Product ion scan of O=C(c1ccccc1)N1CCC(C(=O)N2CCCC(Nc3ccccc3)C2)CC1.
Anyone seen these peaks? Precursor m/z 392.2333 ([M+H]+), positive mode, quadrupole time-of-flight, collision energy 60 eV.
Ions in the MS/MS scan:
mz,intensity
77.040,33
84.082,19
105.034,100
188.108,4
Collision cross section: 189.9
